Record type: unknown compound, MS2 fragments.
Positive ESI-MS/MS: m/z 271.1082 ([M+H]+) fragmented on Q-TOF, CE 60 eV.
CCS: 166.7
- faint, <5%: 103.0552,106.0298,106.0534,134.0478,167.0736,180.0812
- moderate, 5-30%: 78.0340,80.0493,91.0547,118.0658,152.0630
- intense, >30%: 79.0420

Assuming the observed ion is [M+H]+, M is 271.1082 - 1.0073 = 270.1009 Da.
Of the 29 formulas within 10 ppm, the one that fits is C15H14N2O3 (+1.8 ppm, RDBE 10).
Sub-formulas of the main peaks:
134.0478 C7H6N2O+, loss of C8H9O2
118.0658 C8H8N+, loss of C7H7NO3
106.0534 C6H6N2+, loss of C9H9O3
106.0298 C6H4NO+, loss of C9H11NO2
103.0552 C8H7+, loss of C7H8N2O3
91.0547 C7H7+, loss of C8H8N2O3; benzyl/tropylium
80.0493 C5H6N+, loss of C10H9NO3
79.0420 C5H5N+, loss of C10H10NO3
78.0340 C5H4N+, loss of C10H11NO3
Cleaved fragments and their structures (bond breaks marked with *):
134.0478 *C(*)NC(=O)c1cccnc1
118.0658 *NC(*)Cc1ccccc1
106.0298 *C(=O)c1cccnc1
103.0552 *C(*)Cc1ccccc1
Solution: 3-phenyl-2-[(pyridin-3-yl)formamido]propanoic acid (C15H14N2O3), SMILES O=C(NC(Cc1ccccc1)C(=O)O)c1cccnc1.
